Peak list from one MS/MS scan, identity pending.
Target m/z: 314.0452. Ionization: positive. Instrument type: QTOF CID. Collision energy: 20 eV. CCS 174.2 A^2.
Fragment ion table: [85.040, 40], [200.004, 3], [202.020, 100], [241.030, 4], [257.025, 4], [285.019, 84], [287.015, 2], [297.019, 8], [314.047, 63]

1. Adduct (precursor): [M+H]+
2. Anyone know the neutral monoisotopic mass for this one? 313.0385
3. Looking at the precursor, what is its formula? C13H14Cl2N3O2+
4. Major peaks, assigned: 297.019 C13H11Cl2N2O2+; 285.019 C12H11Cl2N2O2+; 241.030 C11H11Cl2N2+; 202.020 C9H10Cl2N+; 85.040 C3H5N2O+
5. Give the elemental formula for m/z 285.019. C12H11Cl2N2O2+
6. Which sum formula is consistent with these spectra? C13H13Cl2N3O2
7. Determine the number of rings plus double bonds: 8
8. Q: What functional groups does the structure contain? amide, urea, benzene ring, aryl chloride
9. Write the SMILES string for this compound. O=C1NCC(C(=O)N2CCc3c(ccc(Cl)c3Cl)C2)N1
